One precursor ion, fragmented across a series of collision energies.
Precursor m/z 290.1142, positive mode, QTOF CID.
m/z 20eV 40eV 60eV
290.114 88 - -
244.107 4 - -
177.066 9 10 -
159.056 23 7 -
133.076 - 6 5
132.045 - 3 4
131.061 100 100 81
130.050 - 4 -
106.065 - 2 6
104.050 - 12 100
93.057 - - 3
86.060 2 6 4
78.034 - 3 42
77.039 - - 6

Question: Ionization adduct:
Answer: [M+H]+
Question: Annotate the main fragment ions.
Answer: 159.056 C9H7N2O+; 131.061 C8H7N2+; 78.034 C5H4N+
Question: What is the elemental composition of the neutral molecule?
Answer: C14H15N3O4
Question: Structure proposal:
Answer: O=C(O)C1COCCN1C(=O)Cc1cnn2ccccc12
